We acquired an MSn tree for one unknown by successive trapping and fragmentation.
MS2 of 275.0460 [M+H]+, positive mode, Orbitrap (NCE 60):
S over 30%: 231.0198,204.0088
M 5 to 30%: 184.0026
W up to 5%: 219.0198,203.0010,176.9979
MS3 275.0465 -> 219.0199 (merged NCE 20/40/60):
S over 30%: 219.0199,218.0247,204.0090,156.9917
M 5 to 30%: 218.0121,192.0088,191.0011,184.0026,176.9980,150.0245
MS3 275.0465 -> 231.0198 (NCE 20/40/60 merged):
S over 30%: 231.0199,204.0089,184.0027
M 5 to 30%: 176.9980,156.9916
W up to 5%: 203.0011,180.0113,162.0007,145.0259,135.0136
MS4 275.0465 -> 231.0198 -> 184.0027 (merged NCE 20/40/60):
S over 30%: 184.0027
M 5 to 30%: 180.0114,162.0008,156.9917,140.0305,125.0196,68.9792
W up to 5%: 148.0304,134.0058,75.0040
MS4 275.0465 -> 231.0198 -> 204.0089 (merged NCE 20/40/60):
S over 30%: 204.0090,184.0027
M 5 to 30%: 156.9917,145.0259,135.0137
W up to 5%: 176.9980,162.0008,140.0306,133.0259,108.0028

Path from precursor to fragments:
C11H10F3N2OS+ -(C3H4O)-> C8H6F3N2S+
C11H10F3N2OS+ -(C2H4O)-> C9H6F3N2S+ -(CH2FN)-> C8H4F2NS+
C11H10F3N2OS+ -(C2H4O)-> C9H6F3N2S+ -(CHN)-> C8H5F3NS+
1. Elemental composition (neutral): C11H9F3N2OS
2. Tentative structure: OC1CN(c2nc3cc(C(F)(F)F)ccc3s2)C1
